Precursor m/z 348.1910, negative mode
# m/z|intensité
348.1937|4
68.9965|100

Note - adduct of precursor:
[M-H]-
What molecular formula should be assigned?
C16H26F3N3O2
Annotate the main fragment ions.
68.9965 CF3-
2D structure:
CC1CN(C(=O)C(C)(C)NC(=O)C(F)(F)F)CCN1C1CCCC1
Which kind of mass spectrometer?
Bruker timsTOF Pro 2
Energy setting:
40 eV
CCS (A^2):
179.6
